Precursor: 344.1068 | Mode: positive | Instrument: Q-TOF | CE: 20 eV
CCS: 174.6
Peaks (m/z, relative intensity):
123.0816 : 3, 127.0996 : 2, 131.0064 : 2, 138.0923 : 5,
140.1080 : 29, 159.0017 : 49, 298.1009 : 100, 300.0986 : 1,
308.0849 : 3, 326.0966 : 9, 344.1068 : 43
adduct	[M+H]+
neutral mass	343.0987
precursor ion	C16H20ClFNO4+
fragments	326.0966 C16H18ClFNO3+, 298.1009 C15H18ClFNO2+, 159.0017 C7H5ClFO+, 140.1080 C8H14NO+
neutral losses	H2O (water) to 326.0966; CH2O2 (formic acid (or H2O + CO)) to 298.1009
formula	C16H19ClFNO4
rdbe	7
groups	carboxylic acid, amide, benzene ring, piperidine, aryl fluoride, aryl chloride
smiles	O=C(O)CCC1CCCCN1C(=O)COc1ccc(F)cc1Cl
